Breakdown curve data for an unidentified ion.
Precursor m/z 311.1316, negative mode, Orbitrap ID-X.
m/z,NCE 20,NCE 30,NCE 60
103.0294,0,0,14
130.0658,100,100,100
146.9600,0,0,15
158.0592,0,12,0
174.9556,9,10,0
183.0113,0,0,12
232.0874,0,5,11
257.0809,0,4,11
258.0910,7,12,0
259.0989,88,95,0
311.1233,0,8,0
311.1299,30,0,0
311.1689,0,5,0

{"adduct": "[M-H]-", "fragments": "259.0989 C16H11N4-; 258.0910 C16H10N4-; 257.0809 C16H9N4-; 158.0592 C8H6N4-; 130.0658 C9H8N-", "formula": "C17H17FN4O", "smiles": "COC(C)(CNc1ncnc2ncccc12)c1ccccc1F"}
